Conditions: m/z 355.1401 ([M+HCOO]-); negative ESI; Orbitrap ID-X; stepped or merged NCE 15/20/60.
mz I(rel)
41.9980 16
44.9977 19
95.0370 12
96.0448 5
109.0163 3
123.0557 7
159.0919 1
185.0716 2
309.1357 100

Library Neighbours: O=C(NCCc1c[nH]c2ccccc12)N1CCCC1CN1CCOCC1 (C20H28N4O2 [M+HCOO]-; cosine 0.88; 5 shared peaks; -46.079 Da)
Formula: C17H18N4O2
Fragments: 309.1357 C17H17N4O2-, 123.0557 C6H7N2O-, 41.9980 CNO-
Diagnostic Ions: 41.9980 = cyanate
Smiles: Cc1ccc(=O)n(CC(=O)NCCc2c[nH]c3ccccc23)n1
